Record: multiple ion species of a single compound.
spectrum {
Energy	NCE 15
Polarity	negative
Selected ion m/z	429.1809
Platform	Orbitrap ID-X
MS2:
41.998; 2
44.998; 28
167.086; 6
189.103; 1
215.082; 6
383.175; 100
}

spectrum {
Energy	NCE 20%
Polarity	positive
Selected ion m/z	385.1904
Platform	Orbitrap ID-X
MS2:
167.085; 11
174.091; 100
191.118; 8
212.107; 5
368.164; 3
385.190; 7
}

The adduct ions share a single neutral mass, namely 384.1827 from 429.1809 as [M+HCOO]-; 384.1831 from 385.1904 as [M+H]+.
FORMULA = C25H24N2O2
FRAGMENTS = from the [M+HCOO]- precursor, 383.175 C25H23N2O2-; 215.082 C12H11N2O2-; 167.086 C13H11-
SMILES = COc1ccc2[nH]cc(CCNC(=O)C(c3ccccc3)c3ccccc3)c2c1
